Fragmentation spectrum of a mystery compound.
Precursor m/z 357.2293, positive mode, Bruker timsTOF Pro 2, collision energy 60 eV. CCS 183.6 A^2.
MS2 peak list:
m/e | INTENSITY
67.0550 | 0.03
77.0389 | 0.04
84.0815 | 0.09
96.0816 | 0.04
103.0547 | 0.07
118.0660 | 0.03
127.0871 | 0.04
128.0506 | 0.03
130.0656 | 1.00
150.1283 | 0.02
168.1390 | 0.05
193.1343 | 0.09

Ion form [M+H]+; neutral M computed as 357.2293 - 1.0073 = 356.2220.
The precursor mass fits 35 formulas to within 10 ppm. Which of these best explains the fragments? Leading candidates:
C20H28N4O2 +2.2 ppm, 97%
C13H25FN10O +6.6 ppm, 97%
C25H28N2 -9.1 ppm, 86%
Equal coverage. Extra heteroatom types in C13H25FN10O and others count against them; C20H28N4O2 stands (+2.2 ppm, RDBE 9).
Identify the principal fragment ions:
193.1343 C11H17N2O+, loss of C9H12N2O
168.1390 C10H18NO+, loss of C10H11N3O
130.0656 C9H8N+, loss of C11H21N3O2
84.0815 C5H10N+, loss of C15H19N3O2; tetrahydropyridinium (piperidine type)
77.0389 C6H5+, loss of C14H24N4O2; phenyl
Proposed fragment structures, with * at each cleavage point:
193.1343 *C(=O)NC1CCN(C2CCCC2*)CC1
168.1390 *C1CCN(C2CCCC2O)CC1
130.0656 *Cc1cc2ccccc2[nH]1
84.0815 *C1CCN(*)CC1
So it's O=C(NCc1cc2ccccc2[nH]1)NC1CCN(C2CCCC2O)CC1, which fits C20H28N4O2.
